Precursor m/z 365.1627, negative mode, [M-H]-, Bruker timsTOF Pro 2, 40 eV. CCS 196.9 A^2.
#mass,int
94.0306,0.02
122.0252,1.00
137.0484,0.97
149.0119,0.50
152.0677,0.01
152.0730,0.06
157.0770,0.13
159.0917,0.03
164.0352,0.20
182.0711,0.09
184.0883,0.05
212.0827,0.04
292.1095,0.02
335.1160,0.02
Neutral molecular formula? C20H22N4O3. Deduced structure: COc1ccc(OC)c(NC(=O)CNc2cc(-n3cccn3)ccc2C)c1.
